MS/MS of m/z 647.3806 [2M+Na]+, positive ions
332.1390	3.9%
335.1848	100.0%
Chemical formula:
C18H24N4O
MS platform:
Bruker timsTOF Pro 2
Collision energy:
40 eV
CCS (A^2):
264.5
